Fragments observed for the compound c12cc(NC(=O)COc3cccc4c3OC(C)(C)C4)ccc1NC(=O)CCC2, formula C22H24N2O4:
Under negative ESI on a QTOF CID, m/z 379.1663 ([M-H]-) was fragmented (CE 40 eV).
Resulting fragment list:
163.077 / 100 "C10H11O2-"
321.162 / 93 "C20H21N2O2-"
176.072 / 11 "C10H10NO2-"
215.083 / 5 "C12H11N2O2-"
175.087 / 3 "C10H11N2O-"
108.022 / 3 "C6H4O2-"
CCS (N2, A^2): 203.6
